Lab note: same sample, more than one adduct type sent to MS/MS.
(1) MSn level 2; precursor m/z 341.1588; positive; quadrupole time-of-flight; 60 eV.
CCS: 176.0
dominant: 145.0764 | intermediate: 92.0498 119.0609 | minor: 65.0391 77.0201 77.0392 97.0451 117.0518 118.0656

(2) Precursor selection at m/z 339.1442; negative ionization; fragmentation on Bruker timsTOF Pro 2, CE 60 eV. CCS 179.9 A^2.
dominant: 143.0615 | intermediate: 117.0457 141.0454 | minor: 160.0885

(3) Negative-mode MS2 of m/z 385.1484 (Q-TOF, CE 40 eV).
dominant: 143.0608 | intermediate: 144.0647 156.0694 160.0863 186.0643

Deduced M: 340.1515 from 341.1588 as [M+H]+; 340.1515 from 339.1442 as [M-H]-; 340.1502 from 385.1484 as [M+HCOO]-.
Which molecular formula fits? C16H19F3N4O
Q: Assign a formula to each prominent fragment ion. from the [M+H]+ precursor, 145.0764 C9H9N2+, 119.0609 C7H7N2+, 97.0451 C6H6F+, 92.0498 C6H6N+
Compound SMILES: CC(NC(=O)N1CCCC(C(F)(F)F)C1)c1nc2ccccc2[nH]1
